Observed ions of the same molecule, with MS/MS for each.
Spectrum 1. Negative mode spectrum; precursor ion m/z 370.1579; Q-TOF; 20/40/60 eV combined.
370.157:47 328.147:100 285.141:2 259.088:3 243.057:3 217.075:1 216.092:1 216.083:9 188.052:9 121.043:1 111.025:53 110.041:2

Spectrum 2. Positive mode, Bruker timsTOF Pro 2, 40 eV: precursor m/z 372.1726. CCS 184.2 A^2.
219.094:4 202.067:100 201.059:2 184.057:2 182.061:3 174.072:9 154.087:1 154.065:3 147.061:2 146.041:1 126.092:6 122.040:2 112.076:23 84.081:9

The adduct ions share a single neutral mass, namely 371.1652 from 370.1579 as [M-H]-, 371.1653 from 372.1726 as [M+H]+.
1. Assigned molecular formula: C20H22FN3O3
2. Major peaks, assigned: from the [M+H]+ precursor, 202.067 C12H9FNO+; 174.072 C11H9FN+; 126.092 C7H12NO+; 112.076 C6H10NO+; 84.081 C5H10N+
3. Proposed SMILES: CC(=O)N1CCCC(C(=O)NCc2ccc(Oc3cccc(F)c3)nc2)C1
